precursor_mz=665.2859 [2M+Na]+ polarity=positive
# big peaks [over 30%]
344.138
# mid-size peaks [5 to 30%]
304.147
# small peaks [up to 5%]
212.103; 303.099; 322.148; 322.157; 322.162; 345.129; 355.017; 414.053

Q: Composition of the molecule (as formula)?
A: C19H19N3O2
Q: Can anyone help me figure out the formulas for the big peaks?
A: 344.138 C19H19N3NaO2+; 304.147 C19H18N3O+
Q: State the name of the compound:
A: 6-methoxy-N-(naphthalen-1-yl)-N-propylpyridazine-3-carboxamide
Q: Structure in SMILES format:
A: CCCN(C(=O)c1ccc(OC)nn1)c1cccc2ccccc12
Q: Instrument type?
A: Bruker timsTOF Pro 2
Q: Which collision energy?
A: 60 eV
Q: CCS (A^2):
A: 261.4
